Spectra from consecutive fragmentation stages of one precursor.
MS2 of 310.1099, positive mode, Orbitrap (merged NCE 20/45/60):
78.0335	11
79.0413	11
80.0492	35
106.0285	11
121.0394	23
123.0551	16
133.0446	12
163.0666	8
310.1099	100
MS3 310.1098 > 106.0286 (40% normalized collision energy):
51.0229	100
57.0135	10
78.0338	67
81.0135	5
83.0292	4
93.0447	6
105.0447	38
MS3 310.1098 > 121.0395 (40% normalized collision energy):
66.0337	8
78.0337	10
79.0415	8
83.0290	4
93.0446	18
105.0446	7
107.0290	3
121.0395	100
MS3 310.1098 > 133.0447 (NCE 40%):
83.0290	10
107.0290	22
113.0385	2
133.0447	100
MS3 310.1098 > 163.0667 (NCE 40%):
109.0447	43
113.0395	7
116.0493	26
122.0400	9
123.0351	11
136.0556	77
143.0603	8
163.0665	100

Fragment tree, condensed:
C16H13FN5O+ -(C10H9FN4)-> C6H4NO+
C16H13FN5O+ -(C10H8FN3)-> C6H5N2O+
C16H13FN5O+ -(C7H5N3O)-> C9H8FN2+
- Ionized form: [M+H]+
- Which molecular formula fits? C16H12FN5O
- What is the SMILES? O=C(NN=Cc1cn[nH]c1-c1ccc(F)cc1)c1ccncc1
